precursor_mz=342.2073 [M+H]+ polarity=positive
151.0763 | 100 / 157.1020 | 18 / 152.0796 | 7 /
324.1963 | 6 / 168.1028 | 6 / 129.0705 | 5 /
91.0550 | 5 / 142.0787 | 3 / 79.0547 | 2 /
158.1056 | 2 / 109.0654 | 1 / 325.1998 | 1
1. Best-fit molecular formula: C21H27NO3
2. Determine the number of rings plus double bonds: 9
3. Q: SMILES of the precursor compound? Cc1oc(C(C)C)cc1C(=O)NCC1(O)C2C3CC4C5C3CC2C5C41
4. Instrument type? Bruker timsTOF Pro 2
5. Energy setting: 40 eV
6. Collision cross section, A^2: 188.6
